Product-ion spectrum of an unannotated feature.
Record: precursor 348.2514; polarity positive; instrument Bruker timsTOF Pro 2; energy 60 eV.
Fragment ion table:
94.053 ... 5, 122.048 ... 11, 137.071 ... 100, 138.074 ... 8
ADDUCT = [M+H]+
FORMULA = C17H29N7O
SMILES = CCCCn1nnnc1CNC(=O)c1cc(C(C)C)n(C(C)(C)C)n1
